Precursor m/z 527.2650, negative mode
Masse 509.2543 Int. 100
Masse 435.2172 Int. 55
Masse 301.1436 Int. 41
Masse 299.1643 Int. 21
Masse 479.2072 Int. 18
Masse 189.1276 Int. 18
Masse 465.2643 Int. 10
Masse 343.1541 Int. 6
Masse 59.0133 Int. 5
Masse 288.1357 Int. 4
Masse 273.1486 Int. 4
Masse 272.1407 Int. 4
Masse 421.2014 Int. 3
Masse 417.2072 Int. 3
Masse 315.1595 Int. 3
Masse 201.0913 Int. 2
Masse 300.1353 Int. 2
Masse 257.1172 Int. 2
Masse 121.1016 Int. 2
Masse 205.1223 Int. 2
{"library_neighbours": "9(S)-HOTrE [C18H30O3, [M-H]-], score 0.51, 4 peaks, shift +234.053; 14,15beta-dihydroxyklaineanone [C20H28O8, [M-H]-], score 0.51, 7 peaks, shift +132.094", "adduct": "[M-H]-", "neutral_mass": "528.2723", "formula": "C30H40O8", "fragments": "509.2543 C30H37O7-; 479.2072 C28H31O7-; 465.2643 C29H37O5-; 435.2172 C27H31O5-; 343.1541 C20H23O5-; 301.1436 C18H21O4-; 299.1643 C19H23O3-; 189.1276 C13H17O-", "neutral_losses": "H2O (water) to 509.2543", "diagnostic_ions": "59.0133 = acetate or sugar cross-ring ion", "smiles": "CC(CC(=O)CC(C)C1CC(=O)C2(C)C3=C(C(=O)C(O)C12C)C1(C)CCC(=O)C(C)(C)C1CC3=O)C(=O)O", "name": "Deacetyl ganoderic acid F", "instrument": "Orbitrap ID-X", "collision_energy": "NCE 15/20/60 merged"}
